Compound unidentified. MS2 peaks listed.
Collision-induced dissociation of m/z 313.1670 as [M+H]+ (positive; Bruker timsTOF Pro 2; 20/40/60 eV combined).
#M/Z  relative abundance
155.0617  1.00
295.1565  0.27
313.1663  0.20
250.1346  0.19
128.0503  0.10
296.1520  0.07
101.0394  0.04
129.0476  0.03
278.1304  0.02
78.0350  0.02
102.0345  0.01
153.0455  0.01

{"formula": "C17H20N4O2", "smiles": "N#Cc1c(CN2CCCC(O)(CC(N)=O)C2)cn2ccccc12"}
